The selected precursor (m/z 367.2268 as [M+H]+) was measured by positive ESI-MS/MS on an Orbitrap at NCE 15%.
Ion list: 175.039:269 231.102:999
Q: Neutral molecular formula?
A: C24H30O3
Q: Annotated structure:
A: CC(C)=CCCC(C)=CCOc1ccc2ccc(=O)oc2c1CC=C(C)C
Q: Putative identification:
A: O-geranylosthenol
Q: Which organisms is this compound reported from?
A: Casimiroa greggii
